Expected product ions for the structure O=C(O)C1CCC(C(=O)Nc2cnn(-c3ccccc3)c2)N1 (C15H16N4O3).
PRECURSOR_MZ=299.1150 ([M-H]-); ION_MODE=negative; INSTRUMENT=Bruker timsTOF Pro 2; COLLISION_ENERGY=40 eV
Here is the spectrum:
(212.0827, 100) C12H10N3O-;
(253.0732, 86) C13H9N4O2-;
(131.0615, 32);
(253.1098, 23) C14H13N4O-;
(157.0413, 23);
(96.0456, 21) C5H6NO-;
(185.0728, 17) C11H9N2O-;
(130.0534, 15)
